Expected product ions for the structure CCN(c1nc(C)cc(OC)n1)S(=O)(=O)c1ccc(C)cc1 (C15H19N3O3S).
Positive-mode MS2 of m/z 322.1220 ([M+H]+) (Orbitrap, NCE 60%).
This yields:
69.0444, 0.02;
91.0538, 0.14;
96.0440, 0.02;
109.0643, 0.07;
110.0709, 0.04;
119.0600, 0.09;
123.0549, 0.11;
124.0627, 0.06;
138.0658, 0.10;
139.0737, 0.06;
152.0814, 1.00;
166.0973, 0.04
